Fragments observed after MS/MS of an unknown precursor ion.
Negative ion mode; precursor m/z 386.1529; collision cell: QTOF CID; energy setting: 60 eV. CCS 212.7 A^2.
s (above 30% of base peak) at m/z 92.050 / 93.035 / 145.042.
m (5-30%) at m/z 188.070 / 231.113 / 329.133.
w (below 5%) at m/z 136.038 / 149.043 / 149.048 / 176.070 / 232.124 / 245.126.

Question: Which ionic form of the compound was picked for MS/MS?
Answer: [M-H]-
Question: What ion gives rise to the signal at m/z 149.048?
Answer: C8H7NO2-
Question: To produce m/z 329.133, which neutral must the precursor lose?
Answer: C2H3NO
Question: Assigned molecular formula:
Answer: C20H25N3O3S
Question: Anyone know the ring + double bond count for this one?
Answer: 10
Question: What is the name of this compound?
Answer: 2-(carbamoylmethoxy)-N-({1-[(thiophen-2-yl)methyl]piperidin-4-yl}methyl)benzamide
Question: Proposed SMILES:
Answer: C(NC(=O)c1ccccc1OCC(N)=O)C1CCN(Cc2cccs2)CC1
